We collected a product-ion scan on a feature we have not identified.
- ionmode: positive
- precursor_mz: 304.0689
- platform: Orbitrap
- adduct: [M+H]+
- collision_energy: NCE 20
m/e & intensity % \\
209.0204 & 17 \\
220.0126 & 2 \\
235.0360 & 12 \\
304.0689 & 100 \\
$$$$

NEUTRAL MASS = 303.0612
PRECURSOR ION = C13H14N5S2+
FRAGMENTS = 235.0360 C11H11N2S2+; 209.0204 C9H9N2S2+
FORMULA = C13H13N5S2
RDBE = 10
GROUPS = thioether; benzene ring; thiazole
SMILES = CSc1cccc2sc(N3CC(n4nccn4)C3)nc12
NAME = 4-(methylsulfanyl)-2-[3-(2H-1,2,3-triazol-2-yl)azetidin-1-yl]-1,3-benzothiazole
